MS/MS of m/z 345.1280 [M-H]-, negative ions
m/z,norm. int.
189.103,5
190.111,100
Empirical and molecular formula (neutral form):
C18H22N2O3S
Interpreted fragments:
190.111 C11H14N2O-; 189.103 C11H13N2O-
Proper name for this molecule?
N-{3-[(morpholin-4-yl)methyl]phenyl}-1-phenylmethanesulfonamide
Compound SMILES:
O=S(=O)(Cc1ccccc1)Nc1cccc(CN2CCOCC2)c1
MS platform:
Bruker timsTOF Pro 2
CE:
40 eV
CCS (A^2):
184.9
